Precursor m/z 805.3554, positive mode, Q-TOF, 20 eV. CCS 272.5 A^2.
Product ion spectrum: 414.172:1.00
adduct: [2M+Na]+
formula: C19H23F2N5O2
rdbe: 10
